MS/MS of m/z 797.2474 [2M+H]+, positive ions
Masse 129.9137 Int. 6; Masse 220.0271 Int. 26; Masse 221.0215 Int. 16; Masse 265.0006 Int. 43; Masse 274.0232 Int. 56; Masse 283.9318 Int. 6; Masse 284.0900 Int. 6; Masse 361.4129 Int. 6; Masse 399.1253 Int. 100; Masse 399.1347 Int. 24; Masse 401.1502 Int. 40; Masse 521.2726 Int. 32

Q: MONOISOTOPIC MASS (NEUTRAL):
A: 398.1213
Q: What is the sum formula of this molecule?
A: C20H19FN4O2S
Q: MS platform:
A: Bruker timsTOF Pro 2
Q: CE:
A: 60 eV
Q: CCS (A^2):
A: 266.3
